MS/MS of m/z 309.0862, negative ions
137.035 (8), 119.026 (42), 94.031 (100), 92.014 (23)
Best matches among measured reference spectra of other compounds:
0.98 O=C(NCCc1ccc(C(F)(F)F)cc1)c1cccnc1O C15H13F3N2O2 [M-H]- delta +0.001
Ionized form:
[M-H]-
Monoisotopic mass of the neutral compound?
310.0929
Best-fit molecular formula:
C15H13F3N2O2
What's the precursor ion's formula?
C15H12F3N2O2-
Structure, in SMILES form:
O=C(NCCc1ccccc1C(F)(F)F)c1cccnc1O
MS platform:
Bruker timsTOF Pro 2
Energy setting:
60 eV
Collision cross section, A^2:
165.8
